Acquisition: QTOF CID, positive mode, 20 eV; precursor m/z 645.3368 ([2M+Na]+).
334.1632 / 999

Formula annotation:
C16H25NO5
Peak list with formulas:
334.1632 C16H25NNaO5+
